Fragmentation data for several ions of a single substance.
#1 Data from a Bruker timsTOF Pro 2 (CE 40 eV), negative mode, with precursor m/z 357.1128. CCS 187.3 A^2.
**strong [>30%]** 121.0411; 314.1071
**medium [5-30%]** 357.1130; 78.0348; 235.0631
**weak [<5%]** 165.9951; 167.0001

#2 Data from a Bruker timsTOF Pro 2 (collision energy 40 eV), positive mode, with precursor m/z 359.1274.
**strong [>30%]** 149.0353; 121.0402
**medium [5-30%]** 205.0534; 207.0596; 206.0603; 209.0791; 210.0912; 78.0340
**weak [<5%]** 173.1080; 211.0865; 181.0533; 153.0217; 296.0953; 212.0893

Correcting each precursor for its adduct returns 358.1201 from 357.1128 as [M-H]-; 358.1201 from 359.1274 as [M+H]+.
Q: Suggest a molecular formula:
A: C18H19ClN4O2
Q: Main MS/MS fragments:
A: from the [M+H]+ precursor, 205.0534 C11H10ClN2+, 173.1080 C11H13N2+, 149.0353 C7H5N2O2+, 121.0402 C6H5N2O+, 78.0340 C5H4N+
Q: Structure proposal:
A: c1(Cl)ccc(N2CCCCC2)c(NC(=O)c2ccc(C(N)=O)nc2)c1
Q: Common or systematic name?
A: N5-[5-chloro-2-(piperidin-1-yl)phenyl]pyridine-2,5-dicarboxamide
